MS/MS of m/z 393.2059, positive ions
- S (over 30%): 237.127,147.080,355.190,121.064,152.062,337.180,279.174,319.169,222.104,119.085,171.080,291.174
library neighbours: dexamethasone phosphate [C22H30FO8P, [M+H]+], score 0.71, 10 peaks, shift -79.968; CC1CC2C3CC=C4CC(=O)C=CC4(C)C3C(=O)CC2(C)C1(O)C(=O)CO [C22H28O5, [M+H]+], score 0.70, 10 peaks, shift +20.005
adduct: [M+H]+
candidate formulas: C16H30FN4O4P (-0.6 ppm), C19H34Cl2N2O2 (-2.8 ppm), C20H37ClOS2 (+3.0 ppm), C22H29FO5 (-3.3 ppm), C14H30F2N2O8 (+4.1 ppm); 39 CHNOPSFCl formulas within 5 ppm
formula: C22H29FO5
fragments: 355.190 C22H27O4+, 237.127 C17H17O+, 152.062 C12H8+, 147.080 C10H11O+, 121.064 C8H9O+
groups: ketone, alcohol, steroid-type tetracycle
smiles: CC1CC2C3CCC4=CC(=O)C=CC4(C)C3(F)C(O)CC2(C)C1(O)C(=O)CO
instrument: Orbitrap ID-X, MSn scans merged into one pseudo-MS2
collision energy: stepped or merged NCE 15/20/40/60
